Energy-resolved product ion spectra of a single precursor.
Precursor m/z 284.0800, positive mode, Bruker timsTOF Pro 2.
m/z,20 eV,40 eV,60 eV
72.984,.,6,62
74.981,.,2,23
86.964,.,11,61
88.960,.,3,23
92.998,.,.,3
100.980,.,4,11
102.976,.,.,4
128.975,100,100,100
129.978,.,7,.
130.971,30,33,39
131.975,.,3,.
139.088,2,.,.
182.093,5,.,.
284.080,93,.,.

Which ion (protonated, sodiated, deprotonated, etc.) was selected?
[M+H]+
Assign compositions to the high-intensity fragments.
128.975 C5H2ClO2+; 100.980 C4H2ClO+; 72.984 C3H2Cl+
What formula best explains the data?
C12H14ClN3O3
Which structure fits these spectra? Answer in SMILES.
CN1C(=O)NC2CN(C(=O)c3ccoc3Cl)CCC21
